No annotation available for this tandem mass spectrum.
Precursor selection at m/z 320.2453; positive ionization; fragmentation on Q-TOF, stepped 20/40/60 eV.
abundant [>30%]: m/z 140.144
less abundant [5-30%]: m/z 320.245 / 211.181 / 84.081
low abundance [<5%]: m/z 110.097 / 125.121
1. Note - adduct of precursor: [M+H]+
2. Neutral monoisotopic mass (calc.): 319.2372
3. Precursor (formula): C17H30N5O+
4. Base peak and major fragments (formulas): 211.181 C12H23N2O+, 140.144 C9H18N+, 84.081 C5H10N+
5. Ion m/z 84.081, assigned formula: C5H10N+
6. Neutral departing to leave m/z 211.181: C5H7N3
7. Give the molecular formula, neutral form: C17H29N5O
8. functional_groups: amide; tertiary amine; piperidine
9. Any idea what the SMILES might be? C1CC1c1nncn1CCNC(=O)C(C(C)C)N1CCCCC1
